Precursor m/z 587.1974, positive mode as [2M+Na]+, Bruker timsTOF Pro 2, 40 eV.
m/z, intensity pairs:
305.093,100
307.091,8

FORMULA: C13H18N2O3S
FRAGMENTS: 305.093 C13H18N2NaO3S+
